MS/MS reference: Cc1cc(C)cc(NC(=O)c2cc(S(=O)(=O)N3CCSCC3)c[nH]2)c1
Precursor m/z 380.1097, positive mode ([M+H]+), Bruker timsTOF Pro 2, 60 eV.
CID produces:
pk 77.039 2 [C6H5+]
pk 102.038 4 [C4H8NS+]
pk 104.054 6 [C4H10NS+]
pk 105.070 3 [C8H9+]
pk 106.066 24 [C7H8N+]
pk 107.073 28 [C7H9N+]
pk 120.081 10 [C8H10N+]
pk 121.089 100 [C8H11N+]
pk 158.097 2
pk 169.076 3 [C11H9N2+]
pk 197.072 4 [C12H9N2O+]
pk 198.079 4 [C12H10N2O+]
Ion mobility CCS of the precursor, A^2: 201.9
